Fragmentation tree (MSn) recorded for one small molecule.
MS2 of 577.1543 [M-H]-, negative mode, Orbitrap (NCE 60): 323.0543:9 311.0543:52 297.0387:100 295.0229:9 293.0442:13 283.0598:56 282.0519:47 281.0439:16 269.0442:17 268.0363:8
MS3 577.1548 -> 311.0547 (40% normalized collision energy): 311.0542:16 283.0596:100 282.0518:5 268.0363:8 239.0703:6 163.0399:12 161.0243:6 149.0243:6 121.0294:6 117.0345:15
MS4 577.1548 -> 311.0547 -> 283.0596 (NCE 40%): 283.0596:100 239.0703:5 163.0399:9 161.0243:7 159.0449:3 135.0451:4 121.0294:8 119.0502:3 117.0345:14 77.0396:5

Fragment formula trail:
C27H29O14- -(C10H18O8)-> C17H11O6- -(CO)-> C16H11O5-
Give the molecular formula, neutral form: C27H30O14. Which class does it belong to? Phenylpropanoids and polyketides > Flavonoids > Flavonoid glycosides. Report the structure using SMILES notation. c1c(OC2OC(C)C(O)C(O)C2O)c(C2OC(CO)C(O)C(O)C2O)c2oc(-c3ccc(O)cc3)cc(=O)c2c1O.
